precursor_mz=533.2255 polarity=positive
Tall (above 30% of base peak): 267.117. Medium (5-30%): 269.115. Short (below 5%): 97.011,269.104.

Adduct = [2M+H]+
Neutral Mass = 266.1089
Formula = C13H18N2O2S
Precursor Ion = C26H37N4O4S2+
Smiles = c1cc(CN(C)C(=O)C2CCN(C)C(=O)C2)cs1
Name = N,1-dimethyl-2-oxo-N-[(thiophen-3-yl)methyl]piperidine-4-carboxamide
Instrument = Bruker timsTOF Pro 2
Collision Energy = 20 eV
Ccs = 221.5
